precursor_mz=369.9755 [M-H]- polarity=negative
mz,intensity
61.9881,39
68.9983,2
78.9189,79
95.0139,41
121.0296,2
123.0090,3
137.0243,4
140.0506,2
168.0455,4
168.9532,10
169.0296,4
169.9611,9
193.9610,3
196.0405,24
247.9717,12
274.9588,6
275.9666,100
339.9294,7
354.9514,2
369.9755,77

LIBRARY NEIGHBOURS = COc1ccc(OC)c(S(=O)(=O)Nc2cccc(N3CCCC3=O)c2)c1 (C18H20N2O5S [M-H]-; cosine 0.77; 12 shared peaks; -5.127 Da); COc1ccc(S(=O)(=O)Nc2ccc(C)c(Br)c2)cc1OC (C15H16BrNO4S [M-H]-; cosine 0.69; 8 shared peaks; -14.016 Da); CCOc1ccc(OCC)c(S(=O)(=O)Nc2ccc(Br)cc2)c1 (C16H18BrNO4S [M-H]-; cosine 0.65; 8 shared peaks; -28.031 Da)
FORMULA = C14H14BrNO4S
PRECURSOR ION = C14H13BrNO4S-
FRAGMENTS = 339.9294 C12H7BrNO4S-, 169.9611 C6H5BrN-, 168.9532 C6H4BrN-, 78.9189 Br-
DIAGNOSTIC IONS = 78.9189 = bromide
SMILES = COc1ccc(OC)c(S(=O)(=O)Nc2ccc(Br)cc2)c1
INSTRUMENT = Orbitrap ID-X, MSn scans merged into one pseudo-MS2
COLLISION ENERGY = NCE 20/40/45/60 merged
